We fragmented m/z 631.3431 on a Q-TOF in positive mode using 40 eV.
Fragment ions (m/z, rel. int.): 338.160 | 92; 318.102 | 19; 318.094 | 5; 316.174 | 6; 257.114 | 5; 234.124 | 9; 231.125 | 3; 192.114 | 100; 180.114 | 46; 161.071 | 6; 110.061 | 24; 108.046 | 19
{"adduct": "[2M+H]+", "neutral_mass": "315.1695", "formula": "C16H21N5O2", "rdbe": "9", "groups": "amide, lactam, pyrazole", "smiles": "Cc1cc[nH]c1C(=O)NCC1CC(=O)N(C)C1c1cnn(C)c1"}
